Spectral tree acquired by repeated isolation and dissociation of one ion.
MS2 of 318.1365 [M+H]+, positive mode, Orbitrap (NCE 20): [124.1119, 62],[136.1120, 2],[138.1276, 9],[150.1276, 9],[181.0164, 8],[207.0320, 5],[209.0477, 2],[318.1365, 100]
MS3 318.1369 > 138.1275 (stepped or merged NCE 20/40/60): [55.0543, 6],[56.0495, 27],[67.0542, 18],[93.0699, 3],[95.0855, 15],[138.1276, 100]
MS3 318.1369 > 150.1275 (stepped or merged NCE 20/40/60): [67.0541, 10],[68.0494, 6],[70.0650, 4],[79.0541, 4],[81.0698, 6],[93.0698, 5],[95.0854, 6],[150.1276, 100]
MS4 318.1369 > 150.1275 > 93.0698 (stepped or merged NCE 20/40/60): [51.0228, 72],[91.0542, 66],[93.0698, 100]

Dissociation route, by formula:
C17H21ClN3O+ -(C8H5ClN2O)-> C9H16N+
C17H21ClN3O+ -(C7H5ClN2O)-> C10H16N+ -(C3H7N)-> C7H9+
1. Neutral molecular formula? C17H20ClN3O
2. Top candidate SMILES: Clc1ccc2oc(N3CC(N4CC5CCCC5C4)C3)nc2c1
